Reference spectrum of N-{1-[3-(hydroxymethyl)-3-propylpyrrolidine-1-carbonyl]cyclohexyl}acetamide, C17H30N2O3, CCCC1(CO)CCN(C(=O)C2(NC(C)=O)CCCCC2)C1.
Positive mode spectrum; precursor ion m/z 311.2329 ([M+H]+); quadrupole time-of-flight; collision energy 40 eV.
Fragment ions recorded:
ABUNDANT, over 30%:
98.097 [C6H12N+], 140.107 [C8H14NO+], 144.139 [C8H18NO+]
LESS ABUNDANT, 5 to 30%:
126.129 [C8H16N+]
LOW ABUNDANCE, up to 5%:
168.102 [C9H14NO2+]
Ion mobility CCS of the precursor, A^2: 176.9
